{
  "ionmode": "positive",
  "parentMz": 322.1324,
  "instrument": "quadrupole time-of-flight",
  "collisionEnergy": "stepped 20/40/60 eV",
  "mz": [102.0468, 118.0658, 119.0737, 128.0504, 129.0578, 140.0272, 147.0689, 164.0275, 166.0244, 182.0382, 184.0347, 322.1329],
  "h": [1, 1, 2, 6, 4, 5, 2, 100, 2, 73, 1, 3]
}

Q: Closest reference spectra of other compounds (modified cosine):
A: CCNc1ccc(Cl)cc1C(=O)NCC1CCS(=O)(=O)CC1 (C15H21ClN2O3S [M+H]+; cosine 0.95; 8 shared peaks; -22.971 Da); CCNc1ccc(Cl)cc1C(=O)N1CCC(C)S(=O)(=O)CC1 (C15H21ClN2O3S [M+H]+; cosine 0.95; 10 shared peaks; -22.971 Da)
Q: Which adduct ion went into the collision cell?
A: [M+H]+
Q: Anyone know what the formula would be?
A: C16H20ClN3O2
Q: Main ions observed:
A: 182.0382 C9H9ClNO+; 164.0275 C9H7ClN+; 140.0272 C7H7ClN+; 129.0578 C9H7N+; 128.0504 C9H6N+
Q: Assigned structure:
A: N1(C2CC2)CCN(C(=O)c2cc(Cl)ccc2NCC)CC1=O
